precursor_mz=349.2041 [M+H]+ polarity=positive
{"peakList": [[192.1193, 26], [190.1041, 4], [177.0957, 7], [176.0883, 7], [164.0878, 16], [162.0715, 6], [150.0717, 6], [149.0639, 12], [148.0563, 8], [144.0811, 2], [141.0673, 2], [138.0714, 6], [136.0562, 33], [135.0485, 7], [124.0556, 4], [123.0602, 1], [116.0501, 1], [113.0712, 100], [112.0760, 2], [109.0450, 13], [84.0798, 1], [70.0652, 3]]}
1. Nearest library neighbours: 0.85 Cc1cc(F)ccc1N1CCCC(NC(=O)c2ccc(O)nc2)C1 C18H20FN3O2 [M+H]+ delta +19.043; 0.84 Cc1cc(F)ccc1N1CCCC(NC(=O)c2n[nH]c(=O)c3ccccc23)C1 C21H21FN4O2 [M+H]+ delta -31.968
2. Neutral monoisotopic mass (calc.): 348.1962
3. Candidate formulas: C17H32O5S (-0.6 ppm), C18H25FN4O2 (+1.9 ppm), C13H25F5N4O (+5.7 ppm), C23H25FN2 (-9.6 ppm); 35 CHNOPSFCl formulas within 10 ppm
4. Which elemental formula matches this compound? C18H25FN4O2
5. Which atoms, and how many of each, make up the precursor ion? C18H26FN4O2+
6. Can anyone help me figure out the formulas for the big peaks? 192.1193 C12H15FN+; 164.0878 C10H11FN+; 149.0639 C9H8FN+; 148.0563 C9H7FN+; 136.0562 C8H7FN+; 135.0485 C8H6FN+; 113.0712 C5H9N2O+; 109.0450 C7H6F+
7. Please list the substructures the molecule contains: amide; aniline nitrogen; urea; benzene ring; piperidine; aryl fluoride
8. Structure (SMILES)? Cc1cc(F)ccc1N1CCCC(NC(=O)CN2CCCNC2=O)C1
9. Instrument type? Bruker timsTOF Pro 2
10. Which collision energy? 60 eV
11. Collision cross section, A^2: 182.6
